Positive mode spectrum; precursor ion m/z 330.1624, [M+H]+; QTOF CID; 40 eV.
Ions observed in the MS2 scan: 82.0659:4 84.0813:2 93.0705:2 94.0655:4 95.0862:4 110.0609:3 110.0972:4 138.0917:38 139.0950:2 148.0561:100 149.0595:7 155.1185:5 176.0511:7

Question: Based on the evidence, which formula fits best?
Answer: C18H20FN3O2
Question: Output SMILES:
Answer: O=C(Cc1c[nH]c2cc(F)ccc12)NC1CCC(=O)NC12CCC2
